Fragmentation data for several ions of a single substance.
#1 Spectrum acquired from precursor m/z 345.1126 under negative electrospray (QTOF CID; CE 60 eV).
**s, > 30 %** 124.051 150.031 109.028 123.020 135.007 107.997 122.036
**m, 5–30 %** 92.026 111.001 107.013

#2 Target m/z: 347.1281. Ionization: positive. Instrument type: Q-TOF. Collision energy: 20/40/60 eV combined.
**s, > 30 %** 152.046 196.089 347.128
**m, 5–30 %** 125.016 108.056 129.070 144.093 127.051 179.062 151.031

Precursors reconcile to 346.1199 from 345.1126 as [M-H]-, 346.1208 from 347.1281 as [M+H]+.
Question: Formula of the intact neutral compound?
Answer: C17H19ClN4O2
Question: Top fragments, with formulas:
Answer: from the [M-H]- precursor, 150.031 C6H4N3O2-; 124.051 C5H6N3O-; 123.020 C5H3N2O2-; 122.036 C5H4N3O-; 111.001 C6H4Cl-
Question: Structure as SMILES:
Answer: COc1nccc(NC(=O)N2CCC(c3ccc(Cl)cc3)CC2)n1
